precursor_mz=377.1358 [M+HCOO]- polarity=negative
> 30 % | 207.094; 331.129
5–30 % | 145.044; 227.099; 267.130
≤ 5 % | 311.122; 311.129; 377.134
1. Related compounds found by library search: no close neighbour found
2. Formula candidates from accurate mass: C12H23F3N2O3S (-1.7 ppm), C15H22F2N2O2S (+1.8 ppm), C13H27F2O3PS (-3.2 ppm), C14H27ClF2O2S (-3.7 ppm); 62 CHNOPSFCl formulas within 10 ppm
3. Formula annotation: C15H22F2N2O2S
4. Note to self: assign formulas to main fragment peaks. 331.129 C15H21F2N2O2S-, 267.130 C14H17F2N2O-, 207.094 C11H12FN2O-
5. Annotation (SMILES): CC(CS(C)=O)NC(=O)NC(c1ccc(F)cc1F)C(C)C
6. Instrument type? Bruker timsTOF Pro 2
7. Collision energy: 20 eV
8. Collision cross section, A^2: 186.1
